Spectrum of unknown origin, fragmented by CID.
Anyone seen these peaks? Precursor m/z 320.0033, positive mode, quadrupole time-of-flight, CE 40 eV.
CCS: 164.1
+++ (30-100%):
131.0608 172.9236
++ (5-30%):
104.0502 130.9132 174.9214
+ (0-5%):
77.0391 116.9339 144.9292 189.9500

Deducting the [M+H]+ adduct from the precursor gives 320.0033 - 1.0073 = 318.9960 Da.
The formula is C13H10BrN3O2 (+1.2 ppm, RDBE 10).
Product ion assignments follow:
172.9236 C5H2BrO2+, loss of C8H9N3
131.0608 C8H7N2+, loss of C5H4BrNO2
116.9339 C3H2Br+, loss of C10H9N3O2
Compound: N-[(1H-1,3-benzodiazol-2-yl)methyl]-2-bromofuran-3-carboxamide. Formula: C13H10BrN3O2. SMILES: O=C(NCc1nc2ccccc2[nH]1)c1ccoc1Br.
